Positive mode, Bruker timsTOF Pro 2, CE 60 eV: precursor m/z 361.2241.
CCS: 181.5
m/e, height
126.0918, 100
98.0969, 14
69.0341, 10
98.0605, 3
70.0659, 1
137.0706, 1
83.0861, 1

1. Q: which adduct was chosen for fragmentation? [M+H]+
2. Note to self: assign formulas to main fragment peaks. 126.0918 C7H12NO+, 98.0969 C6H12N+, 98.0605 C5H8NO+, 69.0341 C4H5O+
3. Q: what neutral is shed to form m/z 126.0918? C12H17N3O2
4. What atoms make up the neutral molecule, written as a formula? C19H28N4O3
5. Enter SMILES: CCOc1cccc(N2CCN(C(=O)C(CC)N3CCCC3=O)CC2)n1
